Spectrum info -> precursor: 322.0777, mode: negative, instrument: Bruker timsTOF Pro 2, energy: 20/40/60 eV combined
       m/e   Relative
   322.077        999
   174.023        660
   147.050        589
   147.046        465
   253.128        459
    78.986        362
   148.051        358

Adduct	[M-H]-
Formula	C12H21NO5S2
Precursor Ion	C12H20NO5S2-
Fragments	174.023 C6H8NO3S-; 78.986 CH3O2S-
Groups	amide, sulfone
Smiles	CS(=O)(=O)C1(C(=O)NC2CCCS(=O)(=O)C2)CCCC1
Name	N-(1,1-dioxo-1lambda6-thian-3-yl)-1-methanesulfonylcyclopentane-1-carboxamide
